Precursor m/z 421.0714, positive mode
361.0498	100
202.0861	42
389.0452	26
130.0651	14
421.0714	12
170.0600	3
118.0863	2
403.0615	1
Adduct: [M+H]+
Candidate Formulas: C20H18Cl2N2O4 (-0.6 ppm), C11H11ClF6N8O (-1.7 ppm), C9H19Cl2F4N6O2P (+5.0 ppm); 151 CHNOPSFCl formulas within 5 ppm
Formula: C20H18Cl2N2O4
Precursor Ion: C20H19Cl2N2O4+
Neutral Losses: CH4O (methanol) to 389.0452
Smiles: COC(=O)C(Cc1c[nH]c2ccccc12)NC(=O)COc1ccc(Cl)cc1Cl
Instrument: Orbitrap ID-X
Collision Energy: NCE 15%
